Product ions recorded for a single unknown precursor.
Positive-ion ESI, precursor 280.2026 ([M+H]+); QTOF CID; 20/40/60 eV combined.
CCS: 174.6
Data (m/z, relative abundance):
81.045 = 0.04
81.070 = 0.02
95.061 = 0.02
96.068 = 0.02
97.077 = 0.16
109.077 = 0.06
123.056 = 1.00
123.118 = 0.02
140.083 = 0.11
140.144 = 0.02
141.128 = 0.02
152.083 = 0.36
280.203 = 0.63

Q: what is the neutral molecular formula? C15H25N3O2. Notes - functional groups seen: amide; pyrazole. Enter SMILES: Cc1cc(C(=O)NCC2CCOC2C(C)(C)C)n(C)n1. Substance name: N-{[(2S,3R)-2-tert-butyloxolan-3-yl]methyl}-1,3-dimethyl-1H-pyrazole-5-carboxamide.
